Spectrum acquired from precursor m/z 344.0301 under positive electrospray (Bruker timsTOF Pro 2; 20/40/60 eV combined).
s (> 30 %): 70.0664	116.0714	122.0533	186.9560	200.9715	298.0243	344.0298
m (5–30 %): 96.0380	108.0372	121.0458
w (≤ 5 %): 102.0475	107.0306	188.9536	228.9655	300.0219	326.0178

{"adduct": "[M+H]+", "neutral_mass": "343.0219", "precursor_ion": "C14H16BrFNO3+", "fragments": "298.0243 C13H14BrFNO+; 200.9715 C8H7BrF+; 186.9560 C7H5BrF+; 122.0533 C8H7F+; 121.0458 C8H6F+; 116.0714 C5H10NO2+; 108.0372 C7H5F+; 70.0664 C4H8N+", "neutral_losses": "CH2O2 (formic acid (or H2O + CO)) to 298.0243", "diagnostic_ions": "70.0664 = pyrrolinium (proline/pyrrolidine immonium)", "formula": "C14H15BrFNO3", "rdbe": "7", "groups": "carboxylic acid, amide, benzene ring, pyrrolidine, aryl fluoride, aryl bromide", "smiles": "O=C(O)C1CCCN1C(=O)CCc1ccc(Br)cc1F", "name": "(2R)-1-[3-(4-bromo-2-fluorophenyl)propanoyl]pyrrolidine-2-carboxylic acid"}
